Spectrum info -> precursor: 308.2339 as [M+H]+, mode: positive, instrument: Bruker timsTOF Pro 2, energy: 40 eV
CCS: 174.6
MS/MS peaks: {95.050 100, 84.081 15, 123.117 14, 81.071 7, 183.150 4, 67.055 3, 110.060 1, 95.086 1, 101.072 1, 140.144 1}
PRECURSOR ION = C17H30N3O2+
FRAGMENTS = 183.150 C10H19N2O+; 123.117 C9H15+; 95.050 C6H7O+; 84.081 C5H10N+; 81.071 C6H9+
FORMULA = C17H29N3O2
RDBE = 5
GROUPS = secondary amine, urea, piperidine, furan
SMILES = CC(c1ccco1)N(C)C(=O)NC1CC(C)(C)NC(C)(C)C1
